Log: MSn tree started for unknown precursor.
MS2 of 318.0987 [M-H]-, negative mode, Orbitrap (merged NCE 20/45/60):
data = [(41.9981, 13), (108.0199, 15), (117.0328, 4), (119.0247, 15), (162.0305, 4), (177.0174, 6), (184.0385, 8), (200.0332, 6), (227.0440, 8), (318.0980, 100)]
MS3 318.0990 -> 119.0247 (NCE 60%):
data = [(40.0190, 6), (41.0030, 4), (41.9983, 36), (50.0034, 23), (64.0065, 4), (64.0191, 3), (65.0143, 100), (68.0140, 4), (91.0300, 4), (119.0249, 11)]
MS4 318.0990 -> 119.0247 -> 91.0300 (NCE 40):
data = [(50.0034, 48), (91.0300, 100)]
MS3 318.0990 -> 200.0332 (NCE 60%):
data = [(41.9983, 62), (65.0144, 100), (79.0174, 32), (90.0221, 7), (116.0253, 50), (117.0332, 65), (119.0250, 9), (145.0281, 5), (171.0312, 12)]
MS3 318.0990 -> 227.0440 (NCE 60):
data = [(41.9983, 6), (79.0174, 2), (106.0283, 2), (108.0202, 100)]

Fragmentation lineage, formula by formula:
C17H12N5O2- -(C7H7)-> C10H5N5O2-
formula	C17H13N5O2
class	Organooxygen compounds / Ethers
smiles	O=c1nc(Oc2cnn(Cc3ccccc3)c2)[nH]c2cnccc12
